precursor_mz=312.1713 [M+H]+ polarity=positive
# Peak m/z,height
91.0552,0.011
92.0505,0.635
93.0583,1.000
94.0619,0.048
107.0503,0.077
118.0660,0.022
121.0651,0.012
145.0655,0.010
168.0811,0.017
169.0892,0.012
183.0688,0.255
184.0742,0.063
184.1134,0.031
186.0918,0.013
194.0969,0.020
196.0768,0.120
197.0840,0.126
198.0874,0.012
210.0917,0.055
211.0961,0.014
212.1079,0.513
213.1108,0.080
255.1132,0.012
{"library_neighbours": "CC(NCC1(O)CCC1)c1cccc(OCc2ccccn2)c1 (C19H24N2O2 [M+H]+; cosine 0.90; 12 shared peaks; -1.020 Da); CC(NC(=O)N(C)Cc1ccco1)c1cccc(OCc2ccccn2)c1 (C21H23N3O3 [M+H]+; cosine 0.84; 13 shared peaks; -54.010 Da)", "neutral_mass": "311.1634", "formula": "C18H21N3O2", "fragments": "212.1079 C14H14NO+, 197.0840 C13H11NO+, 183.0688 C12H9NO+, 93.0583 C6H7N+, 92.0505 C6H6N+", "groups": "urea; benzene ring; pyridine", "smiles": "C=CCNC(=O)NC(C)c1cccc(OCc2ccccn2)c1", "name": "3-(prop-2-en-1-yl)-1-(1-{3-[(pyridin-2-yl)methoxy]phenyl}ethyl)urea", "instrument": "Bruker timsTOF Pro 2", "collision_energy": "40 eV", "ccs": "169.2"}
